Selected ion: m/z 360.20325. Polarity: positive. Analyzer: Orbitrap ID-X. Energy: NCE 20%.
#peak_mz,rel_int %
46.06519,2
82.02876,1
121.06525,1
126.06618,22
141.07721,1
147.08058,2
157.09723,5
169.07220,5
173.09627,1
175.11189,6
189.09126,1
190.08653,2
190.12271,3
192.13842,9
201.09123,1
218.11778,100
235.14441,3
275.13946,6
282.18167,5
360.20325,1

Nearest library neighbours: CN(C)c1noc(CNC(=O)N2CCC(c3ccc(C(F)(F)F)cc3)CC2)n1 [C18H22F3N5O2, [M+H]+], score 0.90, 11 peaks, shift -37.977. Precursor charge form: [M+H]+. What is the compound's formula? C18H25N5O3. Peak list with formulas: 218.11778 C13H16NO2+; 192.13842 C12H18NO+; 175.11189 C12H15O+; 169.07220 C6H9N4O2+; 126.06618 C5H8N3O+. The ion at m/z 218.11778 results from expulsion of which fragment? C5H10N4O. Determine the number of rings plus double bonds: 9. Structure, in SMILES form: COc1cccc(C2CCN(C(=O)NCc3nc(N(C)C)no3)CC2)c1.
